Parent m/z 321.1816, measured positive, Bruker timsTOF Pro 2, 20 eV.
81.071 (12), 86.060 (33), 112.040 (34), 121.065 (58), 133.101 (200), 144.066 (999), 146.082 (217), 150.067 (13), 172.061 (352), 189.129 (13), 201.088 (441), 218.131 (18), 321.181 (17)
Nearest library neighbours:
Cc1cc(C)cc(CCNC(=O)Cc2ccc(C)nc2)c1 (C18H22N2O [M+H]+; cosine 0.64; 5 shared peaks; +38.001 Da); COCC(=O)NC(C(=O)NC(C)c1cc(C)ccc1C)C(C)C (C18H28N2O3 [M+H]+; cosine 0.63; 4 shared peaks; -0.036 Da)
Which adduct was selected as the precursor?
[M+H]+
Which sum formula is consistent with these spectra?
C17H24N2O4
Notes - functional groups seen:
ester, methoxy, urea, benzene ring, morpholine
Annotated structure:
COC(=O)C1CN(C(=O)NCc2c(C)cc(C)cc2C)CCO1
